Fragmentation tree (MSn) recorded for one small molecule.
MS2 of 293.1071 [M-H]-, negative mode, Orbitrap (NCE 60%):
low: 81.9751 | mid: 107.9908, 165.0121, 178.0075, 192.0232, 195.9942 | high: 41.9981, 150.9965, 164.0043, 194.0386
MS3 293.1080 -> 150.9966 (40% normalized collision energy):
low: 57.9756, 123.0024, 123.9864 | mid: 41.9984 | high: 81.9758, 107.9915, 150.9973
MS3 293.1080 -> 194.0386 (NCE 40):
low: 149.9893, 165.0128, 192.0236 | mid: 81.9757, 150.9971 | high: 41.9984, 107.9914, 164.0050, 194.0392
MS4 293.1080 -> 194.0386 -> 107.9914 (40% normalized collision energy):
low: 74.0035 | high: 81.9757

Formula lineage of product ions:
C13H17N4O2S- -(C7H14N2O)-> C6H3N2OS-
C13H17N4O2S- -(C5H9NO)-> C8H8N3OS-
Q: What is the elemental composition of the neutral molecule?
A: C13H18N4O2S
Q: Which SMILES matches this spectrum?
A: c1csc2c(=O)nc(CN(C)C(=O)C(N)CCC)[nH]c12
